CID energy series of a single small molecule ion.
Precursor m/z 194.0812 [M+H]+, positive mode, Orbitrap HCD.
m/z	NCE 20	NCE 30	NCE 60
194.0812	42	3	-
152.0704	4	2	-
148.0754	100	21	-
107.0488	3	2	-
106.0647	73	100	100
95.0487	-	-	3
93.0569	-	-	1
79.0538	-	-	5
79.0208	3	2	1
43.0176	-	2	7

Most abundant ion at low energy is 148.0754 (C9H10NO+); at high energy it is 106.0647 (C7H8N+).
Q: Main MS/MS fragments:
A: 148.0754 C9H10NO+; 106.0647 C7H8N+
Q: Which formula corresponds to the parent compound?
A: C10H11NO3
Q: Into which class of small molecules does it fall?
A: Benzenoids > Benzene and substituted derivatives
Q: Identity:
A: actarit
Q: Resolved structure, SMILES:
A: CC(=O)Nc1ccc(CC(=O)O)cc1
